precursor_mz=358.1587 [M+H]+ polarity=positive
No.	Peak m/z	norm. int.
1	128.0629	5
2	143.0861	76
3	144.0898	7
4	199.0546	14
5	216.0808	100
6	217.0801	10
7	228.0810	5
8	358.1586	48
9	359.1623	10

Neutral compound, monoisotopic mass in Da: 357.1511
Neutral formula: C19H23N3O2S
Functional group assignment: sulfonamide, benzene ring, imidazole
What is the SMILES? c1ccc2c(c1)C1C(CNS(=O)(=O)c3cn4c(n3)CCCC4C)C1C2
Q: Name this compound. N-({1H,1aH,6H,6aH-cyclopropa[a]inden-1-yl}methyl)-5-methyl-5H,6H,7H,8H-imidazo[1,2-a]pyridine-2-sulfonamide
MS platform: Bruker timsTOF Pro 2
Energy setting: 20 eV
Collision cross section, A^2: 179.7
